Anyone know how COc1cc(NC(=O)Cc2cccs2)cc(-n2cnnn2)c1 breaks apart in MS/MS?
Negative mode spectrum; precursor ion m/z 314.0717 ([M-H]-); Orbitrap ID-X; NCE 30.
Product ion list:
large, > 30 %: 147.043; 162.066; 188.046 | medium, 5–30 %: 97.011; 122.990; 173.022; 174.030; 271.041; 314.070 | small, ≤ 5 %: 135.056; 158.035; 161.059; 238.062
